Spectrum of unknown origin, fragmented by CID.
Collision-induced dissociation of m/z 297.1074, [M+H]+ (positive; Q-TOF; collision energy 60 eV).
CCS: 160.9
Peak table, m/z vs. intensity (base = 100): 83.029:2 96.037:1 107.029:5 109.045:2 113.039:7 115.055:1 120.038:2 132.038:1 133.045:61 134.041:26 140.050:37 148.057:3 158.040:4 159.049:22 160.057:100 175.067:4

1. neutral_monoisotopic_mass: 296.0995
2. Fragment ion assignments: 175.067 C10H8FN2+; 160.057 C10H7FN+; 158.040 C10H5FN+; 148.057 C9H7FN+; 113.039 C9H5+
3. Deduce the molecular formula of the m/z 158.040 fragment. C10H5FN+
4. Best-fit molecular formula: C14H17FN2O2S
5. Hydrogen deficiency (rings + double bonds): 7
6. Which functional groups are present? sulfonamide; benzene ring; pyridine; aryl fluoride
7. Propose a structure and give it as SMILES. CCCS(=O)(=O)N(C)Cc1cc(F)cc2cccnc12
